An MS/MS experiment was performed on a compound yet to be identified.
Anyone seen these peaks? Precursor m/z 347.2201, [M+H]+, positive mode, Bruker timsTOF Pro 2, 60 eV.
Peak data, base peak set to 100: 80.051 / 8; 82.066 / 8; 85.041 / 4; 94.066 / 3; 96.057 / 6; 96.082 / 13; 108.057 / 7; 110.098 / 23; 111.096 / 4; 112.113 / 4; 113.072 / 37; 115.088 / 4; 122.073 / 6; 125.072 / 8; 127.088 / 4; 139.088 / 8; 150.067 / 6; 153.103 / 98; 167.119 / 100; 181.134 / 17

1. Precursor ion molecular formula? C17H27N6O2+
2. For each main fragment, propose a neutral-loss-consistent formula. 181.134 C10H17N2O+, 167.119 C9H15N2O+, 153.103 C8H13N2O+, 113.072 C5H9N2O+, 110.098 C7H12N+, 96.082 C6H10N+, 82.066 C5H8N+, 80.051 C5H6N+
3. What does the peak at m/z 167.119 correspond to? C9H15N2O+
4. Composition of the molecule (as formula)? C17H26N6O2
5. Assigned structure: C(=O)(Nc1ncccn1)C(C)N1CCC(N2CCN(CC)C2=O)CC1
